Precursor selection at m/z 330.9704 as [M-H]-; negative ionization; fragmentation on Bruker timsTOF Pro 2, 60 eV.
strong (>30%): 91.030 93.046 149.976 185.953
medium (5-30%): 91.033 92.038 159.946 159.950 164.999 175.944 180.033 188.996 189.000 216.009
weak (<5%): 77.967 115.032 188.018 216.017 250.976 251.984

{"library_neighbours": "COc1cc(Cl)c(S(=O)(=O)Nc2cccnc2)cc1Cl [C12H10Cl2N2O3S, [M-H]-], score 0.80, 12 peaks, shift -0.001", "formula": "C12H10Cl2N2O3S", "fragments": "93.046 C5H5N2-; 92.038 C5H4N2-; 91.030 C5H3N2-", "smiles": "COc1c(S(=O)(=O)Nc2cccnc2)ccc(Cl)c1Cl"}
